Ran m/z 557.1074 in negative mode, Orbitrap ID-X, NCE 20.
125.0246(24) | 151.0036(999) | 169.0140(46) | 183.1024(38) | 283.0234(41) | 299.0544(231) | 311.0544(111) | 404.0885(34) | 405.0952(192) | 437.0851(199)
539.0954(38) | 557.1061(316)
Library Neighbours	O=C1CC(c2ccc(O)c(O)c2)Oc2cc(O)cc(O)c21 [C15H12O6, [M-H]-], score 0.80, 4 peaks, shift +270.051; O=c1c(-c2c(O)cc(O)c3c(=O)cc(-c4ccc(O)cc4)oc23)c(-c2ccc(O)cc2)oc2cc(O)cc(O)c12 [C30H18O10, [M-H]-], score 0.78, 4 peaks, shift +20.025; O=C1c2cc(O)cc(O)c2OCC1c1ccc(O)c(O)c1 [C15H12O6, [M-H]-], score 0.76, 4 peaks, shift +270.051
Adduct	[M-H]-
Candidate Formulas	C21H22Cl2F6N6O (+1.9 ppm), C13H25F6N4O11P (-2.7 ppm), C28H20F5N2O3P (+2.7 ppm), C30H22O11 (-2.8 ppm), C19H24ClF5N8S2 (-4.9 ppm); 405 CHNOPSFCl formulas within 5 ppm
Formula	C30H22O11
Precursor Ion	C30H21O11-
Fragments	437.0851 C23H17O9-; 405.0952 C23H17O7-; 311.0544 C17H11O6-; 299.0544 C16H11O6-; 151.0036 C7H3O4-
Class	Phenylpropanoids and polyketides / 2-arylbenzofuran flavonoids
Smiles	O=C1c2c(O)cc(O)cc2OC12c1c(cc(O)c3c1OC(c1ccc(O)cc1)C(O)C3)OC2(O)c1ccc(O)cc1
